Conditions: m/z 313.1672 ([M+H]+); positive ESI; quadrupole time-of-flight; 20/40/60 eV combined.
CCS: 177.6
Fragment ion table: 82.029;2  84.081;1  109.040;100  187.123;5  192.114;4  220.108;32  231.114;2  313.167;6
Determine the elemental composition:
C17H20N4O2
Known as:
1-(1-methyl-1H-pyrazole-4-carbonyl)-N-phenylpiperidine-3-carboxamide
Write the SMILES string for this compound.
c1nn(C)cc1C(=O)N1CCCC(C(=O)Nc2ccccc2)C1
